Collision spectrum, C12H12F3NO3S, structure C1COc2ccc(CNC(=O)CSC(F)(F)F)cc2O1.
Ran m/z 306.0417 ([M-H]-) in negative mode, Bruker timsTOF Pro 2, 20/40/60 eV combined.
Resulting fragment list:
Peak m/z;intensity;label
68.9966;0.208;CF3-
74.9712;0.239;C2FS-
94.9772;0.326;C2HF2S-
100.9679;1.000;CF3S-
114.9827;0.202;C2H2F3S-
306.0429;0.128;C12H11F3NO3S-
